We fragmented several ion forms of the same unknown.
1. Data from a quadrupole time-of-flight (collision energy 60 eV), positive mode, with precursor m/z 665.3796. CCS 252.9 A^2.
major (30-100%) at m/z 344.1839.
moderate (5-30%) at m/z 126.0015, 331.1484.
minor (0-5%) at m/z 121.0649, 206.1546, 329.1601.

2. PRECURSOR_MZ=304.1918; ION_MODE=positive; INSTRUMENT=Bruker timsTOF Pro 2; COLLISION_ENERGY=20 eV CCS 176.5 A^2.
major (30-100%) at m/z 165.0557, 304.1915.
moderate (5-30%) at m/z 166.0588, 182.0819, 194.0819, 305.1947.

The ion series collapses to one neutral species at 321.1952 from 665.3796 as [2M+Na]+; 321.1951 from 304.1918 as [M+H-H2O]+.
Q: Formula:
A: C18H27NO4
Q: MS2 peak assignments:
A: from the [2M+Na]+ precursor, 344.1839 C18H27NNaO4+; 206.1546 C13H20NO+
Q: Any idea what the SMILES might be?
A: COc1ccc(OC)c(C(=O)NCC(C)(O)C2CCCCC2)c1
